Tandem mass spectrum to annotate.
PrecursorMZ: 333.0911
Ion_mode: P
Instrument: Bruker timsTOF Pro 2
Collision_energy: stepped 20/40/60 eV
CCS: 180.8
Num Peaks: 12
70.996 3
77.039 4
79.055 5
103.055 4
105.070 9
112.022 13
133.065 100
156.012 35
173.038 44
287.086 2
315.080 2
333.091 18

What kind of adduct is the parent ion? [M+H]+. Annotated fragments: 156.012 C6H6NO2S+, 133.065 C9H9O+, 112.022 C5H6NS+, 105.070 C8H9+, 103.055 C8H7+, 79.055 C6H7+, 77.039 C6H5+. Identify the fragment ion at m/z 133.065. C9H9O+. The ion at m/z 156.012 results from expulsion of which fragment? C10H11NO2. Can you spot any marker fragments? 77.039 = phenyl. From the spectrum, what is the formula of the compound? C16H16N2O4S. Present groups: carboxylic acid; amide; benzene ring; thiazole. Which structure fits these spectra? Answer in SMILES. O=C(O)Cc1csc(CNC(=O)Cc2ccc3c(c2)CCO3)n1. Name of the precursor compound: 2-(2-{[2-(2,3-dihydro-1-benzofuran-5-yl)acetamido]methyl}-1,3-thiazol-4-yl)acetic acid.
